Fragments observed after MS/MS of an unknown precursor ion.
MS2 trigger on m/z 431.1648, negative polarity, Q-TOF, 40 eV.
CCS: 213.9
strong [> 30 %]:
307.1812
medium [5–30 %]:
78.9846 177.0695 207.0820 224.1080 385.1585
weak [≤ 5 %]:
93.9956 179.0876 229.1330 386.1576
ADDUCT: [M+HCOO]-
FRAGMENTS: 385.1585 C21H25N2O3S-; 307.1812 C20H23N2O-; 229.1330 C14H17N2O-; 224.1080 C15H14NO-; 207.0820 C15H11O-; 177.0695 C6H13N2O2S-; 93.9956 CH4NO2S-; 78.9846 CH3O2S-
NEUTRAL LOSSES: CH2O2 (formic acid from the adduct) to 385.1585
FORMULA: C21H26N2O3S
RDBE: 10
SMILES: CS(=O)(=O)N1CCC(CNC(=O)CC(c2ccccc2)c2ccccc2)C1
